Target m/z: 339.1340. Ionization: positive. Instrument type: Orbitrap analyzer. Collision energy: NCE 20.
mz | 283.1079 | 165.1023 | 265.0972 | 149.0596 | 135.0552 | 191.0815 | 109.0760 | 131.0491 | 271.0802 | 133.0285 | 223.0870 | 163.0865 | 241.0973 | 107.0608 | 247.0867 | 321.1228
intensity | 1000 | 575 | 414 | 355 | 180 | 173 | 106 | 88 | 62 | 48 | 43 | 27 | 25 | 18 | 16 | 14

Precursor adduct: [M+H]+. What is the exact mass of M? 338.1267. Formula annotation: C19H18N2O4. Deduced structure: CCC(=O)Nc1ccc(NC(=O)CC2OC(=O)c3ccccc32)cc1.
